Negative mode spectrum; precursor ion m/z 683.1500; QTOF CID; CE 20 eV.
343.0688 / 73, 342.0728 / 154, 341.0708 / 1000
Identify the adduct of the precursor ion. [2M-H]-. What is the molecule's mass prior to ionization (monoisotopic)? 342.0783. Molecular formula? C15H16ClFN2O4.
